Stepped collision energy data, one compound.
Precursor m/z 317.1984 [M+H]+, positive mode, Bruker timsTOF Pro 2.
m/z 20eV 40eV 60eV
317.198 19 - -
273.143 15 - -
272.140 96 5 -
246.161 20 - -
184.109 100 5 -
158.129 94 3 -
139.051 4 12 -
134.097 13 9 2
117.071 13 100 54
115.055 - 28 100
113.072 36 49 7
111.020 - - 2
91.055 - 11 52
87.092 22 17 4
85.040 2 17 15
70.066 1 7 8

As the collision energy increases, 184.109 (C8H14N3O2+) gives way to 115.055 (C9H7+) as the dominant ion.
formula: C17H24N4O2
smiles: CCNC(=O)N1CCC(NC(=O)NC2CC2c2ccccc2)C1
